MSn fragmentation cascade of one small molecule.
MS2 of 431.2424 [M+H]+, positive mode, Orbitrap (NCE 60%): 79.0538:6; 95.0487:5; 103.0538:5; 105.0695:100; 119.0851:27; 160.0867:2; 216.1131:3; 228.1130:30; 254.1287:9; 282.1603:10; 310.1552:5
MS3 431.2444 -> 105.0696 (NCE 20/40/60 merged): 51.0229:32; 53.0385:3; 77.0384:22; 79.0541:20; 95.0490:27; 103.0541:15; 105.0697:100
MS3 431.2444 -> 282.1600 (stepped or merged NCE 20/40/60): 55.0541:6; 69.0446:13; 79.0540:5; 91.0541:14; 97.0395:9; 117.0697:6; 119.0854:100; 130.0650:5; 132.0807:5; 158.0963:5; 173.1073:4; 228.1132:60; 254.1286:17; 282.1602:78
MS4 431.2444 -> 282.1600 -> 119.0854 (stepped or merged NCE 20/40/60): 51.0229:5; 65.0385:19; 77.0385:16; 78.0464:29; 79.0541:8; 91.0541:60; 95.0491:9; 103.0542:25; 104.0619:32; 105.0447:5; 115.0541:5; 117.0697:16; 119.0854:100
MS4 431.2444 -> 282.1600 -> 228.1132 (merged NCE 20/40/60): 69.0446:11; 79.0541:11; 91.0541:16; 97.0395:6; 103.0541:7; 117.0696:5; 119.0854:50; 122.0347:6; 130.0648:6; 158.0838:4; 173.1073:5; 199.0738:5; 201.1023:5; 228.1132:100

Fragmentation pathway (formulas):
C26H31N4O2+ -(C18H22N4O2)-> C8H9+
C26H31N4O2+ -(C9H11NO)-> C17H20N3O+ -(C4H6)-> C13H14N3O+
formula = C26H30N4O2
smiles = c1cccc(C(C)NC(=O)C2CCN(c3nccnc3Oc3ccc(CC)cc3)CC2)c1
